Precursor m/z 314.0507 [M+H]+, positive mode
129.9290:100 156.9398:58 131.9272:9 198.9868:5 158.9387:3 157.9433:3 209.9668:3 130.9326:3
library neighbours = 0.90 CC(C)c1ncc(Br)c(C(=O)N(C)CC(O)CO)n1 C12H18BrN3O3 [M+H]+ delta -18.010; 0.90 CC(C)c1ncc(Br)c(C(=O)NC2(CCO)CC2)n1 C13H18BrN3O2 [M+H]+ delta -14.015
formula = C12H16BrN3O2
fragments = 198.9868 C7H8BrN2+, 156.9398 C4H2BrN2+
rdbe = 6
groups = amide, alcohol, pyrimidine, aryl bromide
smiles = C=CC(CO)NC(=O)c1nc(C(C)C)ncc1Br
instrument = Bruker timsTOF Pro 2
collision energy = 60 eV
ccs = 162.7
